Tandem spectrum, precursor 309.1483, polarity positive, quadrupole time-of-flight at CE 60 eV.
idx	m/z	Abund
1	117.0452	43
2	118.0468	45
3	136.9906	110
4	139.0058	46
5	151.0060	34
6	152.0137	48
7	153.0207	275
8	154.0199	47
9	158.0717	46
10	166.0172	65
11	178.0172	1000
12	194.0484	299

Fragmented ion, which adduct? [M+H]+
Monoisotopic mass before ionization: 308.1404
Formula: C15H21ClN4O
Peak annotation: 194.0484 C9H9ClN3+, 178.0172 C8H5ClN3+, 153.0207 C7H6ClN2+
What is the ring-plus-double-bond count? 7
Substructures: tertiary amine, nitrile, pyridine, morpholine, aryl chloride
Deduced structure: CN(CCN1CCOC(C)(C)C1)c1ncc(C#N)cc1Cl
